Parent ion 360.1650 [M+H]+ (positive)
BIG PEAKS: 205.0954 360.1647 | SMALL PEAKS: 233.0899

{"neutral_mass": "359.1569", "formula": "C15H20F3N5O2", "fragments": "233.0899 C10H12F3N2O+, 205.0954 C9H12F3N2+", "groups": "amide, pyrazole, trifluoromethyl", "smiles": "C(C)(NC(=O)C(C)c1c(C)nn(CC(F)(F)F)c1C)c1nc(C)no1", "instrument": "Bruker timsTOF Pro 2", "collision_energy": "20 eV", "ccs": "180.3"}
